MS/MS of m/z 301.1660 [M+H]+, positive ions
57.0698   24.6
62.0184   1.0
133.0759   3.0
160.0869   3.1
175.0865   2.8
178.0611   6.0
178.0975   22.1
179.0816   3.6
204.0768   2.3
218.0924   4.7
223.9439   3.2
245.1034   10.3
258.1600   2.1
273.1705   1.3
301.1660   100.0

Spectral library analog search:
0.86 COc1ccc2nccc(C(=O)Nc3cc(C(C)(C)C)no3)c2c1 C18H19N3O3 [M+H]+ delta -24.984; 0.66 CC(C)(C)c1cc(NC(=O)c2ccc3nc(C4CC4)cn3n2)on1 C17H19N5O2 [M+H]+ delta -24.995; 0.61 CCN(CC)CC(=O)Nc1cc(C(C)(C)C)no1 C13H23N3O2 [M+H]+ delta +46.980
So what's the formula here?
C16H20N4O2
Unsaturation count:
9
SMILES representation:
Cc1cc(C(=O)Nc2cc(C(C)(C)C)no2)nc(C2CC2)n1
Name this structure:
N-(3-Tert-butyl-1,2-oxazol-5-yl)-2-cyclopropyl-6-methylpyrimidine-4-carboxamide
Instrument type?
Orbitrap ID-X
CE:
NCE 20%
